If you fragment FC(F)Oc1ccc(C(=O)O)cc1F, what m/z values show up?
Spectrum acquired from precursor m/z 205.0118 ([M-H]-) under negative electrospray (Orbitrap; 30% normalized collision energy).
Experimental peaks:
S (over 30%)	111.0246 [C6H4FO-]; 161.0213 [C7H4F3O-]
M (5 to 30%)	91.0185 [C6H3O-]; 93.0141 [C6H2F-]; 141.0152 [C7H3F2O-]; 205.0111 [C8H4F3O3-]
W (up to 5%)	113.0204 [C6H3F2-]; 121.0091 [C7H2FO-]
